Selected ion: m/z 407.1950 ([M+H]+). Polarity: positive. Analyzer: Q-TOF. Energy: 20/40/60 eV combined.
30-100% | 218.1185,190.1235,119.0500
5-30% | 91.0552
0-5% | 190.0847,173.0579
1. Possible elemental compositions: C22H25F3N2O2 (+2.2 ppm), C17H23F5N6 (-6.7 ppm), C16H31ClN6O2S (-10.0 ppm); 119 CHNOPSFCl formulas within 10 ppm
2. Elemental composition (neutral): C22H25F3N2O2
3. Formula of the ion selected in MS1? C22H26F3N2O2+
4. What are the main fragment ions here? 218.1185 C13H16NO2+; 190.0847 C9H11F3N+; 173.0579 C9H8F3+
5. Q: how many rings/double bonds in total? 10
6. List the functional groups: amide, benzene ring, trifluoromethyl
7. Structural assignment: Cc1ccccc1C(=O)NC(C(=O)NCCc1ccc(C(F)(F)F)cc1)C(C)C
8. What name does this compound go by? 3-methyl-2-[(2-methylphenyl)formamido]-N-{2-[4-(trifluoromethyl)phenyl]ethyl}butanamide
